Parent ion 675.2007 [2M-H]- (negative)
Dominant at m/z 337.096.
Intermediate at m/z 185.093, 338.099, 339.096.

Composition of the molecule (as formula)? C16H19ClN2O4
What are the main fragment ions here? 337.096 C16H18ClN2O4-; 185.093 C8H13N2O3-
Rings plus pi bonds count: 8
Give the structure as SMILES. CNC(=O)C1CCC(C(=O)O)N(C(=O)Cc2cccc(Cl)c2)C1
MS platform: Bruker timsTOF Pro 2
Collision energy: 20 eV
Collision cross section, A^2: 241.5
